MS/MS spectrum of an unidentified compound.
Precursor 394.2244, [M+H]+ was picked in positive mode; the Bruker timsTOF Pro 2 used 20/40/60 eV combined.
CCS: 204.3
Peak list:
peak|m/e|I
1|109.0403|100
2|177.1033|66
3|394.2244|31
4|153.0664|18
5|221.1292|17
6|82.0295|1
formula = C22H27N5O2
groups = amide, alcohol, benzene ring, pyrazole
smiles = Cc1ccccc1-c1cc(NC(=O)c2cnn(C3CCCC3)c2C)n(CCO)n1
